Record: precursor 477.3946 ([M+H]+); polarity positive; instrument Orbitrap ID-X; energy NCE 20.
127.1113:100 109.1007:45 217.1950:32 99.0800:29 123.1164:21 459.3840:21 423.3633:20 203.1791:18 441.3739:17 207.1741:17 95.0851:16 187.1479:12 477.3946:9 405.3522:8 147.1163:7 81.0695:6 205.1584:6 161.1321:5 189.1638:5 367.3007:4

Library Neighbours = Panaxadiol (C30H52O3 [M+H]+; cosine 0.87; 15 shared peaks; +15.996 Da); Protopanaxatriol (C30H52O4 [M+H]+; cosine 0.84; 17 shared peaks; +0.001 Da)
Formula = C30H52O4
Fragments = 459.3840 C30H51O3+; 423.3633 C30H47O+; 217.1950 C16H25+; 203.1791 C15H23+; 127.1113 C8H15O+; 123.1164 C9H15+; 109.1007 C8H13+; 99.0800 C6H11O+
Neutral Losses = H2O (water) to 459.3840
Class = Prenol lipids / Terpene glycosides
Groups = alcohol; steroid-type tetracycle
Smiles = CC1(C)CCCC(C)(C2CCC3(C)C2C(O)CC2C4(C)CCC(O)C(C)(C)C4C(O)CC23C)O1
Name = Panaxatriol
